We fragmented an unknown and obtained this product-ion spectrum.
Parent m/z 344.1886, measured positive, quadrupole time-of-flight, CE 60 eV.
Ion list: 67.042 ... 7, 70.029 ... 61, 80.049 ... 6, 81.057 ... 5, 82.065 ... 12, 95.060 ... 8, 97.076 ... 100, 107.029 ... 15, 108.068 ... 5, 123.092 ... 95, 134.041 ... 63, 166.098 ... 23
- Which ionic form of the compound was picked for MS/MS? [M+H]+
- State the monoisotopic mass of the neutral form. 343.1808
- Formula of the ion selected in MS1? C18H23FN5O+
- Identify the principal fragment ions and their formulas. 166.098 C8H12N3O+, 134.041 C8H5FN+, 123.092 C7H11N2+, 97.076 C5H9N2+, 70.029 C3H4NO+
- How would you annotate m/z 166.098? C8H12N3O+
- Identify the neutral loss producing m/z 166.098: C10H11FN2
- Candidate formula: C18H22FN5O
- Rings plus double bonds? 10
- What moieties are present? nitrile; urea; benzene ring; pyrazole; aryl fluoride
- SMILES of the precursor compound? N#Cc1ccc(CN(CC)C(=O)NC(C)c2cnn(C)c2C)c(F)c1
